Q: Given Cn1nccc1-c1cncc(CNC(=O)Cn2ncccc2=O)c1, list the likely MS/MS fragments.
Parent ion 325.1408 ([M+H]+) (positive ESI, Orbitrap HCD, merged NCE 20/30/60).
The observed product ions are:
strong (>30%): 137.0345 [C6H5N2O2+] 325.1408 [C16H17N6O2+] 109.0394 [C5H5N2O+] 97.0394 [C4H5N2O+]
medium (5-30%): 189.1135 [C10H13N4+] 127.0500 81.0444 [C4H5N2+] 172.0870 [C10H10N3+] 145.0758
weak (<5%): 118.0648 54.0336 [C3H4N+]
